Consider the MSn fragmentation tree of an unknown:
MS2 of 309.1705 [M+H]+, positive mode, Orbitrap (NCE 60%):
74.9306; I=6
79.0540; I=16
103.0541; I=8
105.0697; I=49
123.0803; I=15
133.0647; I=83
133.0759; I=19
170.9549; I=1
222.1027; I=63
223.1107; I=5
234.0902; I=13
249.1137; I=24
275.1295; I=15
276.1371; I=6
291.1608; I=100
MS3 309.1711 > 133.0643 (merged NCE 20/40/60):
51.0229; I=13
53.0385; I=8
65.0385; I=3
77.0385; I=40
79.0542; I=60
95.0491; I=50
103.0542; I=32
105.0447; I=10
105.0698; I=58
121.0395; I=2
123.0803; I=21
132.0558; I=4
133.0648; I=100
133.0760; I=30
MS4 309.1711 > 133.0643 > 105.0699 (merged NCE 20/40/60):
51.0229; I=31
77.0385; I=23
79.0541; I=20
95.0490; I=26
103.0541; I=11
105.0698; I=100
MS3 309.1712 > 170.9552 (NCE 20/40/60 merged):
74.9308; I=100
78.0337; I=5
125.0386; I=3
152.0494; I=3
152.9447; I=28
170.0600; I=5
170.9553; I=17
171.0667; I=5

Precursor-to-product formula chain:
C18H21N4O+ -(C9H12N4)-> C9H9O+ -(CO)-> C8H9+
{"formula": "C18H20N4O", "smiles": "C(C)(C)c1nc2c(NC(=O)c3ccc(C)c(C)c3)cccn2n1", "name": "3,4-DIMETHYL-N-[2-(PROPAN-2-YL)-[1,2,4]TRIAZOLO[1,5-A]PYRIDIN-8-YL]BENZAMIDE"}
